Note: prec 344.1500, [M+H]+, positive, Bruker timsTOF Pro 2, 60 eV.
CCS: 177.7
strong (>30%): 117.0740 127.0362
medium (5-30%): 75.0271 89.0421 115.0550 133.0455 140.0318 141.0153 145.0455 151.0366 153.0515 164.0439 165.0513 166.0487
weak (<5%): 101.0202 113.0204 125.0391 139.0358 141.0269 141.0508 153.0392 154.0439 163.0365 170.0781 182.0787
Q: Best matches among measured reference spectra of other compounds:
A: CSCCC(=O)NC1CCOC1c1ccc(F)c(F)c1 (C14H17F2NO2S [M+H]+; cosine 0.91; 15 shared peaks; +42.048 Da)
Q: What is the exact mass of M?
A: 343.1418
Q: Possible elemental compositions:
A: C20H25NS2 (-0.3 ppm), C17H23F2NO2S (+2.8 ppm), C9H19F6N5O2 (-4.6 ppm), C15H23FN3O3P (-9.9 ppm); 52 CHNOPSFCl formulas within 10 ppm
Q: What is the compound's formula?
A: C17H23F2NO2S
Q: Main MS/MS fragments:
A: 164.0439 C10H6F2+, 127.0362 C7H5F2+, 117.0740 C6H13S+
Q: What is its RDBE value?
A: 6
Q: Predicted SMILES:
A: CCSC(C(=O)NC1CCOC1c1ccc(F)c(F)c1)C(C)C
Q: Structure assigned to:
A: rac-N-[(2R,3S)-2-(3,4-difluorophenyl)oxolan-3-yl]-2-(ethylsulfanyl)-3-methylbutanamide
